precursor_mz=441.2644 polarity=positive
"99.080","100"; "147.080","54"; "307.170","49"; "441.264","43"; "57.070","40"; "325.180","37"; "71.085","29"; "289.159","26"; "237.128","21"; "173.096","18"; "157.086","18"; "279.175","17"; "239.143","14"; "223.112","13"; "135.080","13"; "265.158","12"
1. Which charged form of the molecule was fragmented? [M+H-H2O]+
2. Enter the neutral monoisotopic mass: 458.2668
3. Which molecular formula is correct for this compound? C27H38O6
4. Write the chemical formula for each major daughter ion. 325.180 C21H25O3+, 307.170 C21H23O2+, 289.159 C21H21O+, 237.128 C17H17O+, 147.080 C10H11O+, 99.080 C6H11O+, 71.085 C5H11+, 57.070 C4H9+
5. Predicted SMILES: CC(C)(C)CC(=O)OCC(=O)C1(O)CCC2C3CCC4=CC(=O)C=CC4(C)C3C(O)CC21C
6. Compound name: prednisolone tebutate
7. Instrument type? Orbitrap ID-X
8. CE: 20% (normalized)
